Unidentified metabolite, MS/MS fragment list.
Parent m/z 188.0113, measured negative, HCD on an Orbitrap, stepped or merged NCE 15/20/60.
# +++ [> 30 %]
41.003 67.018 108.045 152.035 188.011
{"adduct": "[M-H]-", "neutral_losses": "ClH (hydrogen chloride) to 152.035", "formula": "C7H8ClNO3", "smiles": "Cc1noc(Cl)c1CCC(=O)O", "name": "3-(5-chloro-3-methyl-1,2-oxazol-4-yl)propanoic acid"}
